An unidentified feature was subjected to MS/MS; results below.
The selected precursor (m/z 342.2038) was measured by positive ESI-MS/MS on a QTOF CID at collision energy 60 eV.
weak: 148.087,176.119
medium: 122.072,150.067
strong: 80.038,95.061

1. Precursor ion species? [M+H]+
2. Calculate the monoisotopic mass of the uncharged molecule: 341.1964
3. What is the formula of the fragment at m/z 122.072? C6H8N3+
4. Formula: C17H23N7O
5. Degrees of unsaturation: 10
6. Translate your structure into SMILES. CN(C)c1cnc(C(=O)N2CCCC(c3nnc4n3CCC4)C2)cn1
